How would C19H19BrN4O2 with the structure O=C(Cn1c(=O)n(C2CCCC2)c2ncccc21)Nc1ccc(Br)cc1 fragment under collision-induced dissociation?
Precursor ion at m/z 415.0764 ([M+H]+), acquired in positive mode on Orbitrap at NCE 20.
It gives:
148.0506, 74 (C7H6N3O+) / 176.0455, 888 (C8H6N3O2+) / 216.1134, 57 (C12H14N3O+) / 244.1081, 51 (C13H14N3O2+) / 347.0137, 537 (C14H12BrN4O2+) / 415.0767, 999 (C19H20BrN4O2+)
